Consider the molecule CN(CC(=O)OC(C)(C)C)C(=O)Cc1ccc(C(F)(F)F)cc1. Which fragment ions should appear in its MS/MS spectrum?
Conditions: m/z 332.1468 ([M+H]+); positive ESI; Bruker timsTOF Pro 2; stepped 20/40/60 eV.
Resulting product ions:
low (≤ 5 %): 119.0303 / 139.0360 / 258.0739 [C12H11F3NO2+] | mid (5–30 %): 109.0453 [C7H6F+] | high (> 30 %): 90.0555 [C3H8NO2+] / 159.0424 [C8H6F3+] / 276.0852 [C12H13F3NO3+]
Ion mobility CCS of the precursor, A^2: 180.3
